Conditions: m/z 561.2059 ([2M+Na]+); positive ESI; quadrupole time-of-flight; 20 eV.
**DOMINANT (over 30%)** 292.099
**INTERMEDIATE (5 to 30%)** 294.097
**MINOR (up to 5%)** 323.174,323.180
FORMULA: C13H19NO3S
RDBE: 5
